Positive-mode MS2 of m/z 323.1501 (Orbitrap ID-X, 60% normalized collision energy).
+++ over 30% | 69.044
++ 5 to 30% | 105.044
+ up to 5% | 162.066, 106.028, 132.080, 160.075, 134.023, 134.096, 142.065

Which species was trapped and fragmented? [M+H]+
Which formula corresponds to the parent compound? C18H18N4O2
Proposed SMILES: Cc1nc(Cn2cccc2C(=O)N2c3ccccc3CC2C)no1
What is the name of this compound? 2-METHYL-1-{1-[(5-METHYL-1,2,4-OXADIAZOL-3-YL)METHYL]-1H-PYRROLE-2-CARBONYL}-2,3-DIHYDRO-1H-INDOLE
